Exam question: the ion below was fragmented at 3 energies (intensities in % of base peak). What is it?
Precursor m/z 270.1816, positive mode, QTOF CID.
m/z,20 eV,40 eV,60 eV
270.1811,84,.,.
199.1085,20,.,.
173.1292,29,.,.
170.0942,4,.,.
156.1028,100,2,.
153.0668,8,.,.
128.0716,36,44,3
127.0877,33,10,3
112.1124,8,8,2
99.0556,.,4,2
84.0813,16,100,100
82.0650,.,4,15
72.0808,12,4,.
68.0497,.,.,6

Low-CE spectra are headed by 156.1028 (C8H14NO2+); high-CE spectra are headed by 84.0813 (C5H10N+).
Which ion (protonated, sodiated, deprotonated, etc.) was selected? [M+H]+
What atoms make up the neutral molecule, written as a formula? C13H23N3O3
Any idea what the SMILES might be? CCOC(=O)N1CCC(NC(=O)NCC2CC2)CC1
